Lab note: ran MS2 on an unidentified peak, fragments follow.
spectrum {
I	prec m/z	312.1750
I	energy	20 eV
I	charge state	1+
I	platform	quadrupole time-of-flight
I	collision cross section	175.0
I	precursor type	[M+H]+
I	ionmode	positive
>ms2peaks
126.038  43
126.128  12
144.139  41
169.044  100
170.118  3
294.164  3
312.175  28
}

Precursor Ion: C15H26N3O2S+
Formula: C15H25N3O2S
Rdbe: 5
Smiles: O=C(NC(C)c1ncc(C)s1)N1CC(C)(C)OC(C)(C)C1
Name: 2,2,6,6-tetramethyl-N-[1-(5-methyl-1,3-thiazol-2-yl)ethyl]morpholine-4-carboxamide
